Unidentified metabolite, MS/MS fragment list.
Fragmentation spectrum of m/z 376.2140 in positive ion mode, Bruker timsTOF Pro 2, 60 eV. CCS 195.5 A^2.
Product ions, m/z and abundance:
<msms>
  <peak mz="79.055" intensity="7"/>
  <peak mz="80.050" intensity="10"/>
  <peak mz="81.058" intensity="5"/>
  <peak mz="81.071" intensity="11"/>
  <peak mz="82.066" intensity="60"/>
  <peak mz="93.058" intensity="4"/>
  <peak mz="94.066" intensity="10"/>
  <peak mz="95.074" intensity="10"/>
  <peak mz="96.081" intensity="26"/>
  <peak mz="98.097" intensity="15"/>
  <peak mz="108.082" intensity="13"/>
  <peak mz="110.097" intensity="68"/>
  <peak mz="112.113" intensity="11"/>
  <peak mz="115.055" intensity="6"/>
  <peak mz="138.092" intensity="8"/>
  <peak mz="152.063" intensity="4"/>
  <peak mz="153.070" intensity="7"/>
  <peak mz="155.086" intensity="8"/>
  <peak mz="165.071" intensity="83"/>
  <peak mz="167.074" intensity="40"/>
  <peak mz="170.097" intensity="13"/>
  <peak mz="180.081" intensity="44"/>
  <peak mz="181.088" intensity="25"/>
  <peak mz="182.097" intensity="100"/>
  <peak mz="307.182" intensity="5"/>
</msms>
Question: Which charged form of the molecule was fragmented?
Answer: [M+H]+
Question: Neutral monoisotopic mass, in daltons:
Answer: 375.2059
Question: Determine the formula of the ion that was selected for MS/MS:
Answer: C22H26N5O+
Question: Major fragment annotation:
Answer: 182.097 C13H12N+, 181.088 C13H11N+, 180.081 C13H10N+, 167.074 C12H9N+, 110.097 C7H12N+, 98.097 C6H12N+, 96.081 C6H10N+, 82.066 C5H8N+
Question: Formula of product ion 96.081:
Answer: C6H10N+
Question: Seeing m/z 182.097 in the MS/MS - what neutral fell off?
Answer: C9H14N4O
Question: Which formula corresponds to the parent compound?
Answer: C22H25N5O
Question: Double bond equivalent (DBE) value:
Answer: 13
Question: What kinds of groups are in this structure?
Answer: amide; tertiary amine; benzene ring; piperidine
Question: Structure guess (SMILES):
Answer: C(=O)(CN1CCC(Cn2ccnn2)CC1)Nc1ccccc1-c1ccccc1
